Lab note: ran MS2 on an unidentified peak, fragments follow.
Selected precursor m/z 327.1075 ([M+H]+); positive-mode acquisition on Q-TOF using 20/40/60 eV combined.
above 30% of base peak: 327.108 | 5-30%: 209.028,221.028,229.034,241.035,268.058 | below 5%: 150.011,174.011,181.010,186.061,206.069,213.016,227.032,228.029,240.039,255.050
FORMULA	C16H17ClF2N2O
SMILES	CC1CCN(c2cc(C(F)F)nc3ccc(Cl)cc23)C1CO
